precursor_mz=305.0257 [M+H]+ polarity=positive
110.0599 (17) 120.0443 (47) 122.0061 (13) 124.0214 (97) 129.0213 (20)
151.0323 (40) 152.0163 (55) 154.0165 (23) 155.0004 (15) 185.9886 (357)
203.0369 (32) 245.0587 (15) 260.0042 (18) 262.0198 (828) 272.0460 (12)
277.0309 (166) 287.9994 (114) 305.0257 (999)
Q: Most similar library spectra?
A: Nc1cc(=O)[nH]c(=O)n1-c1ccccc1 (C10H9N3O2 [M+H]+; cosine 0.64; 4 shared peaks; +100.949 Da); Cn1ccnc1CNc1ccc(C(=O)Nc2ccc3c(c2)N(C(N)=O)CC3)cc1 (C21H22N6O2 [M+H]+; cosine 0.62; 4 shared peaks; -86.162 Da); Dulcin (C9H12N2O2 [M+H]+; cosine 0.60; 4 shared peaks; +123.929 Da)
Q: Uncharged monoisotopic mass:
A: 304.0186
Q: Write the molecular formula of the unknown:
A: C13H9ClN4OS
Q: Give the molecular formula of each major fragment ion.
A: 287.9994 C13H7ClN3OS+; 277.0309 C12H10ClN4S+; 185.9886 C6H5ClN3S+
Q: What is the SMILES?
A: O=c1nc(SCc2ccccn2)nc2ccc(Cl)cn12
Q: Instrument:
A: Orbitrap ID-X
Q: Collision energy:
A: 20% (normalized)
